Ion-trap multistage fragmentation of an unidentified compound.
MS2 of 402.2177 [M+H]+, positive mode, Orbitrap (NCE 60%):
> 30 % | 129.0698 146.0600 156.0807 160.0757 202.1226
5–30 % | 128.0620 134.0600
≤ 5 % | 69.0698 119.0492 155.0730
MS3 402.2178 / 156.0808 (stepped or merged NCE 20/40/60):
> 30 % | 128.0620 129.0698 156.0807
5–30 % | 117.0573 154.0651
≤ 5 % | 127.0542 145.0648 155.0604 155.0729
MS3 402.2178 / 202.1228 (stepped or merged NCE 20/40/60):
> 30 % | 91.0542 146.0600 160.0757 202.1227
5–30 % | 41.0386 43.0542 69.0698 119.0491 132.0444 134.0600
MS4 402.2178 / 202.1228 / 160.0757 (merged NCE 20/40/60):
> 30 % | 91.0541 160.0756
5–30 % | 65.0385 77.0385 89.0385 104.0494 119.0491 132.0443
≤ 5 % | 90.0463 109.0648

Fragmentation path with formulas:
C25H28N3O2+, minus C14H18N2O2 gives C11H10N+
C25H28N3O2+, minus C12H12N2O gives C13H16NO+, minus C3H6 gives C10H10NO+
Based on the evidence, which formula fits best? C25H27N3O2. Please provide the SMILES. CC(C)CC(C(=O)N1CCc2[nH]c3ccccc3c2C1)N1Cc2ccccc2C1=O.
